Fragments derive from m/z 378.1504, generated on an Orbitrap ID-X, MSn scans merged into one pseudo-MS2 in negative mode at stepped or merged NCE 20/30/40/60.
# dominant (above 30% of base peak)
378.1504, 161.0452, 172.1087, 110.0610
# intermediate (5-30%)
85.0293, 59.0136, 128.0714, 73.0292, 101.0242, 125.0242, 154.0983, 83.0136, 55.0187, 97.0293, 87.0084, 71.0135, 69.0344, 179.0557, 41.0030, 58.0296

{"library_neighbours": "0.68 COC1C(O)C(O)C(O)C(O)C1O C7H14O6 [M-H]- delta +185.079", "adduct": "[M-H]-", "neutral_mass": "379.1591", "candidate_formulas": "C13H28F3N3O2S2 (+0.5 ppm), C13H20F3N7O3 (-0.8 ppm), C21H24F3NS (-1.3 ppm), C16H30NO5PS (-1.5 ppm), C14H25N3O9 (-3.7 ppm); 42 CHNOPSFCl formulas within 5 ppm", "formula": "C14H25N3O9", "fragments": "172.1087 C7H14N3O2-, 161.0452 C6H9O5-, 110.0610 C6H8NO-", "class": "Carbohydrates and carbohydrate conjugates", "groups": "carboxylic acid; alcohol; primary amine", "name": "Kasuminl", "smiles": "CC1OC(OC2C(O)C(O)C(O)C(O)C2O)C(N)CC1N=C(N)C(=O)O"}
